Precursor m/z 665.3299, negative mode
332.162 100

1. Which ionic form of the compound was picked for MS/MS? [2M-H]-
2. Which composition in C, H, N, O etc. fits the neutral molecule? C17H23N3O4
3. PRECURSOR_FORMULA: C34H45N6O8-
4. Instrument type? Bruker timsTOF Pro 2
5. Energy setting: 20 eV
6. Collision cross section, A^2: 256.4
